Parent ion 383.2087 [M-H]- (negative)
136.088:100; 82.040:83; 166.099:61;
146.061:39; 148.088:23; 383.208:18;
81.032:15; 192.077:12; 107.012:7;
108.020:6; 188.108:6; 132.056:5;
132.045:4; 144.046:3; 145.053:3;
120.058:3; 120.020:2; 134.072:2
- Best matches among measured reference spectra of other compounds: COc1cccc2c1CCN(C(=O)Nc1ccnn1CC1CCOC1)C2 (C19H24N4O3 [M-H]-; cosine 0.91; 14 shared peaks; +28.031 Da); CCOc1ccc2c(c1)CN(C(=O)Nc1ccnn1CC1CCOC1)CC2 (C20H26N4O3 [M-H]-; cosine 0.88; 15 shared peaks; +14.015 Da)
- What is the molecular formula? C21H28N4O3
- Ion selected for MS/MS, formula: C21H27N4O3-
- Annotated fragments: 166.099 C8H12N3O-; 148.088 C8H10N3-; 146.061 C9H8NO-; 136.088 C7H10N3-; 82.040 C3H4N3-
- What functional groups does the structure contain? urea, benzene ring, pyrazole
- Resolved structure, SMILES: CCCOc1ccc2c(c1)CCN(C(=O)Nc1ccnn1CC1CCOC1)C2
- Instrument: Bruker timsTOF Pro 2
- Which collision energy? 40 eV
- Collision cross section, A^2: 204.6
